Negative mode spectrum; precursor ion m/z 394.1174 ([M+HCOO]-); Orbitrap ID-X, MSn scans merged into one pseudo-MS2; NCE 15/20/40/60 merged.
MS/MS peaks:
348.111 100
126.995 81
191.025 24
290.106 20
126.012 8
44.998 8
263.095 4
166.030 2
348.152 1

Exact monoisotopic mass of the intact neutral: 349.1193. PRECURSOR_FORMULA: C18H21ClN3O5-. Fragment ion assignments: 348.111 C17H19ClN3O3-; 290.106 C15H17ClN3O-; 126.995 C6H4ClO-. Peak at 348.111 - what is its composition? C17H19ClN3O3-. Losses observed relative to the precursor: CH2O2 (formic acid from the adduct) to 348.111. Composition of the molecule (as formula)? C17H20ClN3O3. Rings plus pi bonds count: 9. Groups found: amide; benzene ring; pyrazole; aryl chloride. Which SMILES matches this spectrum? O=C(COc1ccc(Cl)cc1)Nc1cnn(CC2CCOCC2)c1.
